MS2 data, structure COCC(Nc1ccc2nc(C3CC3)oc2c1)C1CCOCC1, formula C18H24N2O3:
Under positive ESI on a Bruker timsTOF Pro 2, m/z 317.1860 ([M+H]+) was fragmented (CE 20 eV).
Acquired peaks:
317.187,100.0
285.160,34.2
187.087,28.9
175.087,38.9
143.107,16.9
113.097,3.1
111.081,24.3
93.070,12.7
83.086,3.0
83.050,3.8
81.071,6.7
67.055,2.7
CCS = 181.1
